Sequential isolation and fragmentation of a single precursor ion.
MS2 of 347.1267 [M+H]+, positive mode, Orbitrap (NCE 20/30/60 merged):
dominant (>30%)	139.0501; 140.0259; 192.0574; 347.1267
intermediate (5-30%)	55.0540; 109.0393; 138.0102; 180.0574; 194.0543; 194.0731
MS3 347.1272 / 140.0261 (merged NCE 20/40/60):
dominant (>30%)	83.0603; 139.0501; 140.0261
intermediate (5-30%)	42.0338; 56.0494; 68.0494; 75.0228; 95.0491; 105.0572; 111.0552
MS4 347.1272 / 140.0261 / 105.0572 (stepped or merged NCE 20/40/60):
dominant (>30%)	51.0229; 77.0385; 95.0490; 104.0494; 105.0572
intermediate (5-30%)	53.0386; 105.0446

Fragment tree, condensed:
C17H20ClN4O2+, minus C10H13N3O2 gives C7H7ClN+, minus Cl gives C7H7N+
Molecular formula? C17H19ClN4O2. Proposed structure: COc1nccc(C(=O)NCC2CCN(c3ccc(Cl)cc3)C2)n1.
